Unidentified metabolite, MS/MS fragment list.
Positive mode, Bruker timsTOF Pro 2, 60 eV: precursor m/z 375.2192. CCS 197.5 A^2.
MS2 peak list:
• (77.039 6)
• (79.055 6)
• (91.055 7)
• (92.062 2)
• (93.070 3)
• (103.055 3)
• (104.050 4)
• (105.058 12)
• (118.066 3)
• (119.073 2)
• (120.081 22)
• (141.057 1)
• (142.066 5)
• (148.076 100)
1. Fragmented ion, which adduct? [M+H]+
2. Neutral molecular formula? C23H26N4O
3. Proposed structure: CN(C)c1ccc(C(=O)N2CCN(Cc3cccc4cccnc34)CC2)cc1
